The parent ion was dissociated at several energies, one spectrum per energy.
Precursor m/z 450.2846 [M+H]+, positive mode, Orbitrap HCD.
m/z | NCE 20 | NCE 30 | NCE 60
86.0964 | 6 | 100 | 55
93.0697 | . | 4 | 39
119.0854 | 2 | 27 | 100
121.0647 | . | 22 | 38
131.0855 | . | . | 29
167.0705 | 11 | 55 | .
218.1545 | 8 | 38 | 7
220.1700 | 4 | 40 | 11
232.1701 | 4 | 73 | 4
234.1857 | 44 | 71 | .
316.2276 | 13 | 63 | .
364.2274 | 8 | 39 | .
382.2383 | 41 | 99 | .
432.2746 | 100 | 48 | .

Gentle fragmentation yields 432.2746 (C25H38NO5+) as the main ion, while stronger fragmentation makes 119.0854 (C9H11+) the main ion.
Determine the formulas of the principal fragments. 432.2746 C25H38NO5+, 382.2383 C24H32NO3+, 364.2274 C24H30NO2+, 316.2276 C20H30NO2+, 234.1857 C15H24NO+, 232.1701 C15H22NO+, 220.1700 C14H22NO+, 218.1545 C14H20NO+. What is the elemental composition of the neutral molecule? C25H39NO6. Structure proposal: COC(=O)C=CC(O)C(O)CCC(C)=CC1C=C(C)C(C)C2C(CC(C)C)NC(=O)C12O. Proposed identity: Amiaspochalasin I. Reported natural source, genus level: Aspergillus.
